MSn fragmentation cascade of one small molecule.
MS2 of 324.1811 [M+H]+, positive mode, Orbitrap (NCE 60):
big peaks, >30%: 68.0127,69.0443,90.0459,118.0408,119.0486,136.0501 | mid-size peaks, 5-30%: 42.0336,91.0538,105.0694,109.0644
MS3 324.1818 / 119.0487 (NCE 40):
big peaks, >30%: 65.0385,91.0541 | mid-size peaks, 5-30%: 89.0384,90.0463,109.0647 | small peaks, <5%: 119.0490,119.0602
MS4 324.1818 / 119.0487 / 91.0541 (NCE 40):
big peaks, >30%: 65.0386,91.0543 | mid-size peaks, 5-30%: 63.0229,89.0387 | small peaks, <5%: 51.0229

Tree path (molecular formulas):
C18H22N5O+, minus C10H15N5 gives C8H7O+, minus CO gives C7H7+
{"formula": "C18H21N5O", "smiles": "Cc1cc(C)n(Cc2cccc(C(=O)Nc3c(C)n[nH]c3C)c2)n1"}
